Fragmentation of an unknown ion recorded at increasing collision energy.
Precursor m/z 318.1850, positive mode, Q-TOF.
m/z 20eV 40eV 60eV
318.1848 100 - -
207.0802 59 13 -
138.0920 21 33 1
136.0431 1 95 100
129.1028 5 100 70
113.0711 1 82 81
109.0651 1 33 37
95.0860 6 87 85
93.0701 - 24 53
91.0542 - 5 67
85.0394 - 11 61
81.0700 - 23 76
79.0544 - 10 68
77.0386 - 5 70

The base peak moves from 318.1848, C14H28N3O3S+, at the lowest energy to 136.0431, C4H10NO2S+, at the highest.
Question: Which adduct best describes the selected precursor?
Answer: [M+H]+
Question: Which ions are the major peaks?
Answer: 207.0802 C7H15N2O3S+, 138.0920 C8H12NO+, 136.0431 C4H10NO2S+, 129.1028 C6H13N2O+, 113.0711 C5H9N2O+, 109.0651 C7H9O+, 95.0860 C7H11+, 93.0701 C7H9+
Question: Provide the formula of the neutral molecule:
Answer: C14H27N3O3S
Question: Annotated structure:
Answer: CCN(CCCNC(=O)N1CC2C(C1)C2(C)C)S(C)(=O)=O
